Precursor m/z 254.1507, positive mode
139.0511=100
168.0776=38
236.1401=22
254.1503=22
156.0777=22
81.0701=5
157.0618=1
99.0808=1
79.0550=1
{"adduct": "[M+H]+", "formula": "C12H19N3O3", "fragments": "236.1401 C12H18N3O2+; 168.0776 C7H10N3O2+; 139.0511 C6H7N2O2+", "smiles": "COc1cc(C(=O)N2CCC(O)C2(C)C)nn1C", "instrument": "Bruker timsTOF Pro 2", "collision_energy": "20 eV"}
